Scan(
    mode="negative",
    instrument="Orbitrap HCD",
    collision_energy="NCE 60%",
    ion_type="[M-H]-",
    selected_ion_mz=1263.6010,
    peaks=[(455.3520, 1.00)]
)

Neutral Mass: 1264.6088
Formula: C60H96O28
Smiles: CC1OC(OC2C(CO)OC(OCC3OC(OC(=O)C45CCC(C)(C)CC4C4=CCC6C7(C)CCC(OC8OC(C(=O)O)C(O)C(OC9OC(CO)C(O)C(O)C9O)C8O)C(C)(C)C7CCC6(C)C4(C)CC5)C(O)C(O)C3O)C(O)C2O)C(O)C(O)C1O
